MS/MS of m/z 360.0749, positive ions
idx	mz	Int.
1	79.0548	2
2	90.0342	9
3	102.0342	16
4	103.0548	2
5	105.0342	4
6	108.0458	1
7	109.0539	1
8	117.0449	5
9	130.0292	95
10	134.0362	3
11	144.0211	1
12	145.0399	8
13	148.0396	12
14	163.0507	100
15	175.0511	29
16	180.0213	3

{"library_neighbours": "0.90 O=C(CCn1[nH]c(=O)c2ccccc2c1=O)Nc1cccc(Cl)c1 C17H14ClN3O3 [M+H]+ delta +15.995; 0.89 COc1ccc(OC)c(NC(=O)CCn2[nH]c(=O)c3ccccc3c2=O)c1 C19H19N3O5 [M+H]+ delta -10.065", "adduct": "[M+H]+", "neutral_mass": "359.0673", "candidate_formulas": "C16H6FN9O (-0.9 ppm), C17H14ClN3O4 (+0.9 ppm), C12H17ClF3N3O2S (-1.6 ppm), C12H14ClF4N3O3 (+4.6 ppm), C11H12F2N7O3P (-8.7 ppm); 122 CHNOPSFCl formulas within 10 ppm", "formula": "C17H14ClN3O4", "precursor_ion": "C17H15ClN3O4+", "fragments": "175.0511 C9H7N2O2+, 163.0507 C8H7N2O2+, 148.0396 C8H6NO2+, 130.0292 C8H4NO+, 102.0342 C7H4N+", "smiles": "c1(=O)[nH]n(CCC(=O)Nc2cccc(Cl)c2O)c(=O)c2ccccc12", "instrument": "Bruker timsTOF Pro 2", "collision_energy": "60 eV", "ccs": "184.6"}
